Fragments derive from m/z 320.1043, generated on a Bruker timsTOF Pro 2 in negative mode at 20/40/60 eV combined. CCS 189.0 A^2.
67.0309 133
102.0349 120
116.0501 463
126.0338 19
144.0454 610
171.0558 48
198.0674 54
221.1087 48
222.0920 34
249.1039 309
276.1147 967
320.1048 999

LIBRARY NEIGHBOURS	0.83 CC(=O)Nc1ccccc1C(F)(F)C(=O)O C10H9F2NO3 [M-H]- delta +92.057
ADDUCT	[M-H]-
NEUTRAL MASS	321.1113
CANDIDATE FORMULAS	C18H15N3O3 (+0.7 ppm), C7H18ClF2N7O3 (-3.7 ppm), C16H14F3N3O (+8.3 ppm); 53 CHNOPSFCl formulas within 10 ppm
FORMULA	C18H15N3O3
RDBE	13
SMILES	O=C(O)c1ccc(C(=O)NCc2ccccc2-n2cccn2)cc1
